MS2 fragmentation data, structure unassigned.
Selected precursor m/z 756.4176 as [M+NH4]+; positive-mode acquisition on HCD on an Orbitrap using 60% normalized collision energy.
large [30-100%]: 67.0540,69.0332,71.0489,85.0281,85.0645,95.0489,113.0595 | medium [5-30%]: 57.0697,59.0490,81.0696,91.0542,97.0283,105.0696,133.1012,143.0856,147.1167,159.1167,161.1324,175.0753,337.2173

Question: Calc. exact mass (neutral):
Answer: 738.3827
Question: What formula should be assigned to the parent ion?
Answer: C38H62NO14+
Question: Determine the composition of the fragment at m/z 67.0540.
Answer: C5H7+
Question: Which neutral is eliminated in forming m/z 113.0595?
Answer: C32H53NO12
Question: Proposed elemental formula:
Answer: C38H58O14
Question: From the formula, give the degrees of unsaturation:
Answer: 10
Question: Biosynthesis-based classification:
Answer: Terpenoids; Steroids; Cardenolides
Question: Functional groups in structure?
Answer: ester, lactone, alcohol, methoxy, glycoside, steroid-type tetracycle
Question: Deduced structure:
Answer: COC1CC(OC2CCC3(C)C(CCC4C3CCC3(C)C(C5=CC(=O)OC5)C(OC(C)=O)CC43O)C2)OC(C)C1OC1OC(CO)C(O)C(O)C1O
Question: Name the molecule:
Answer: Urechitoxin
